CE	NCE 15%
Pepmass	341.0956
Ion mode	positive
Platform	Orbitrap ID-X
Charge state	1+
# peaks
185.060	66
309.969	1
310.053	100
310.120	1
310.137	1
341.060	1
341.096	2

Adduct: [M+H]+
Formula: C18H16N2O3S
Fragments: 310.053 C17H12NO3S+; 185.060 C12H9O2+
Smiles: CNC(=O)c1ccsc1NC(=O)c1cc2ccccc2cc1OC
